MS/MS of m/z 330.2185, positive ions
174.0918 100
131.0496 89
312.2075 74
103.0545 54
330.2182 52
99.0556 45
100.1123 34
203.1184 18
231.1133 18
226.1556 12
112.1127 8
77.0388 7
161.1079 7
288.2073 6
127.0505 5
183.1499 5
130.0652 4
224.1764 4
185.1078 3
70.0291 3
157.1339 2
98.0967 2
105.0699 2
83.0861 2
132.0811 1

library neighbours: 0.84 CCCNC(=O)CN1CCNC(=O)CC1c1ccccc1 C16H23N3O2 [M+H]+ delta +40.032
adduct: [M+H]+
candidate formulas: C12H27N9S (+0.6 ppm), C16H28FN3O3 (-0.7 ppm), C19H27N3O2 (+2.7 ppm), C12H24FN9O (+7.4 ppm); 19 CHNOPSFCl formulas within 10 ppm
formula: C19H27N3O2
precursor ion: C19H28N3O2+
fragments: 312.2075 C19H26N3O+, 174.0918 C11H12NO+, 131.0496 C9H7O+
name: 1-[2-(2-methylpiperidin-1-yl)-2-oxoethyl]-7-phenyl-1,4-diazepan-5-one
smiles: CC1CCCCN1C(=O)CN1CCNC(=O)CC1c1ccccc1
instrument: Bruker timsTOF Pro 2
collision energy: stepped 20/40/60 eV
ccs: 180.6
